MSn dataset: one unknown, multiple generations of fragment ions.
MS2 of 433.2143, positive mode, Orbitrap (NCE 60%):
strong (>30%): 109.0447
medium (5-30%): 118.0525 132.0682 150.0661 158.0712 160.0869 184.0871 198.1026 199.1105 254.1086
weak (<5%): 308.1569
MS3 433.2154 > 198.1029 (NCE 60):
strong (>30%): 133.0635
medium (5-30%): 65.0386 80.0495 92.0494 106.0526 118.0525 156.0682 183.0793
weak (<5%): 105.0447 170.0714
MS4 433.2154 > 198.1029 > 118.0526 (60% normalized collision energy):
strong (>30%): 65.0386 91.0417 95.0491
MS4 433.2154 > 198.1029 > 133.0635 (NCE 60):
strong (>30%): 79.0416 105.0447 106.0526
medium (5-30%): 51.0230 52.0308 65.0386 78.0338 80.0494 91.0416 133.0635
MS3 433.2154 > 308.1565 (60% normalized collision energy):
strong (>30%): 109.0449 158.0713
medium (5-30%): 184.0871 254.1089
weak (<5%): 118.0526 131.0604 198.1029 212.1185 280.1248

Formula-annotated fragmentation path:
C24H26FN6O+ -(C12H14FN3O)-> C12H12N3+ -(C5H6N)-> C7H6N2+
C24H26FN6O+ -(C12H14FN3O)-> C12H12N3+ -(C5H5)-> C7H7N3+
C24H26FN6O+ -(C5H7N3O)-> C19H19FN3+
{"adduct": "[M+H]+", "formula": "C24H25FN6O", "class": "Organoheterocyclic compounds > Benzimidazoles", "smiles": "CN(c1nccc(=O)[nH]1)C1CCN(c2nc3ccccc3n2Cc2ccc(F)cc2)CC1", "name": "Mizolastine"}
